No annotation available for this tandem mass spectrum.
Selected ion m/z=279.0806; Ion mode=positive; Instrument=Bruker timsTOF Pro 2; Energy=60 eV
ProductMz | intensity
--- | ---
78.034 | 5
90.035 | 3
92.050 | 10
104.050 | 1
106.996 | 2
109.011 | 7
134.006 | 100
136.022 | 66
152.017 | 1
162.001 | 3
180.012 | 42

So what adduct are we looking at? [M+H]+. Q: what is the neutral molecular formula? C13H14N2O3S. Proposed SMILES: CC(C)NC(=O)COC(=O)c1cnc2ccsc2c1.
